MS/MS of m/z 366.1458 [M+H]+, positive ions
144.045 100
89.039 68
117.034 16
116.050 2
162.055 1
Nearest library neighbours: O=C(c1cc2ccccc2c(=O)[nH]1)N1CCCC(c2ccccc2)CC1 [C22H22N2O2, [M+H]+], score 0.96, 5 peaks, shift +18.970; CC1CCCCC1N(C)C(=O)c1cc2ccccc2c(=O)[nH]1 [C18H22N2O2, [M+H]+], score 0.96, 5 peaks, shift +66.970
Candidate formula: C20H19N3O4
Annotated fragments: 144.045 C9H6NO+; 117.034 C8H5O+; 89.039 C7H5+
Molecular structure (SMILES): c1c(C(=O)Nc2ccc(OCC(=O)N(C)C)cc2)[nH]c(=O)c2ccccc12
MS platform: Bruker timsTOF Pro 2
Collision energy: 60 eV
Collision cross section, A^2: 181.6
